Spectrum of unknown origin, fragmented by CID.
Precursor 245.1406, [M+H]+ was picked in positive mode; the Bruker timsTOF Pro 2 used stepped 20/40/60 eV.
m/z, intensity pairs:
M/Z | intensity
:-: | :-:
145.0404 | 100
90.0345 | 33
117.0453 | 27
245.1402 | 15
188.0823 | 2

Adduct [M+H]+ -> M = 245.1406 - 1.0073 = 244.1333 Da
10 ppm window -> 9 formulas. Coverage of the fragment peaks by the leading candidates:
C5H18ClFN8 +2.6 ppm, 63%
C11H21N2O2P -3.0 ppm, 1%
C13H16N4O +3.7 ppm, 100%
C13H24S2 +5.7 ppm, 0%
C8H16F4N4 +9.1 ppm, 63%
The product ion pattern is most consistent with C13H16N4O (mass error +3.7 ppm, RDBE 8).
Candidate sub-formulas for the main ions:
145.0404 C8H5N2O+, loss of C5H12N2
117.0453 C7H5N2+, loss of C6H12N2O
Substructure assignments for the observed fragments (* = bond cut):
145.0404 *C(=O)c1cccc2cn[nH]c12
117.0453 *c1cccc2cn[nH]c12
Final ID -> CC1CN(C(=O)c2cccc3cn[nH]c23)CCN1 | C13H16N4O
